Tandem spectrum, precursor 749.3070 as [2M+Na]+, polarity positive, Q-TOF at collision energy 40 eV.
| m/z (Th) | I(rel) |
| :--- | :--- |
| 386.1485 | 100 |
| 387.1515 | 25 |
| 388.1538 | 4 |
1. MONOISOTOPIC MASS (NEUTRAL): 363.1583
2. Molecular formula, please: C21H21N3O3
